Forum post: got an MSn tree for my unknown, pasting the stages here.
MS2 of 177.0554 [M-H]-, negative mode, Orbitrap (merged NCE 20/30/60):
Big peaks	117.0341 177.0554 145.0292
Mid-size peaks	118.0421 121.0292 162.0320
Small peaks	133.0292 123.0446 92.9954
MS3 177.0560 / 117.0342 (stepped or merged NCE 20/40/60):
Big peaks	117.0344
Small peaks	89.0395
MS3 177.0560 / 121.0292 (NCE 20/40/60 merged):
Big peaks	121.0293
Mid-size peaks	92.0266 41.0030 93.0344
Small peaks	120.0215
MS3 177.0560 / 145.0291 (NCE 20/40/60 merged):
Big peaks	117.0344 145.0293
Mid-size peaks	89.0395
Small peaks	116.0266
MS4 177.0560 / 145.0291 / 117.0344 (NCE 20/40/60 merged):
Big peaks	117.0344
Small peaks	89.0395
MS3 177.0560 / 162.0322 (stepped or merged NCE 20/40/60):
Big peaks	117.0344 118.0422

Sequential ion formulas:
C10H9O3-, minus C2H4O2 gives C8H5O-
C10H9O3-, minus C3H4O gives C7H5O2-
C10H9O3-, minus CH4O gives C9H5O2-, minus CO gives C8H5O-
C10H9O3-, minus CH3 gives C9H6O3-
{"formula": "C10H10O3", "smiles": "COC(=O)C=Cc1ccc(O)cc1", "name": "Methyl 4-hydroxycinnamate"}
